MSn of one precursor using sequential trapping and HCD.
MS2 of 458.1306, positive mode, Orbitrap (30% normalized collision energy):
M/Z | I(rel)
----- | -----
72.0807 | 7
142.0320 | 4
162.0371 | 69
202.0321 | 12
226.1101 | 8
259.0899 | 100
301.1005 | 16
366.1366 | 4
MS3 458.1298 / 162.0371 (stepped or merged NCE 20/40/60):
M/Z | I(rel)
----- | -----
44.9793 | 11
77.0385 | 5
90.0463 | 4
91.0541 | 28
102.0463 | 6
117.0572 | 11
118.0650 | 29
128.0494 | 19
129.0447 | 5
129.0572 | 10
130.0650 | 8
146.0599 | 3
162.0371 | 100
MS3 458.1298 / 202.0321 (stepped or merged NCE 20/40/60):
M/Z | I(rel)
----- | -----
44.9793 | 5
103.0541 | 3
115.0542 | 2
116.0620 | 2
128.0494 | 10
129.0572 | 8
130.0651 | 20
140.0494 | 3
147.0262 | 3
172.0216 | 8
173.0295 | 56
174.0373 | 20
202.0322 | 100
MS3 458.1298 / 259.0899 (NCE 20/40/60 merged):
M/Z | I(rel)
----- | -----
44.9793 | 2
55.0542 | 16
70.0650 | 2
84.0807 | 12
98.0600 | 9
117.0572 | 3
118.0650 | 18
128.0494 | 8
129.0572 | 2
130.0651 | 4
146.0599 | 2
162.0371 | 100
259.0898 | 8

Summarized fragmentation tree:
C23H25ClN3O3S+, minus C14H17ClN2O3 gives C9H8NS+
C23H25ClN3O3S+, minus C12H17ClN2O2 gives C11H8NOS+
C23H25ClN3O3S+, minus C9H10ClNO2 gives C14H15N2OS+
Question: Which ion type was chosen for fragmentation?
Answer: [M+H]+
Question: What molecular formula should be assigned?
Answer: C23H24ClN3O3S
Question: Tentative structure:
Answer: COc1ccc(Cl)cc1NC(=O)CSc1cn(CC(=O)N2CCCC2)c2ccccc12
